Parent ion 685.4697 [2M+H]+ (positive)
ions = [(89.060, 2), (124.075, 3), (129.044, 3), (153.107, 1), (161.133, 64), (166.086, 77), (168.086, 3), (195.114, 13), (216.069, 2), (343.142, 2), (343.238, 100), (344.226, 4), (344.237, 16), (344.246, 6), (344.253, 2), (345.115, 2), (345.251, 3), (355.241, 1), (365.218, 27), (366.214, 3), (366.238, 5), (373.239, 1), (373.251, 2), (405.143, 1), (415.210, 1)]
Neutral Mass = 342.2307
Formula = C21H30N2O2
Precursor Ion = C42H61N4O4+
Rdbe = 8
Groups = amide, benzene ring
Smiles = c1(C)c(C)c(C)c(CNC(=O)CC(C)c2c(C)noc2C)c(C)c1C
Instrument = Bruker timsTOF Pro 2
Collision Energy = 20/40/60 eV combined
Ccs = 263.7
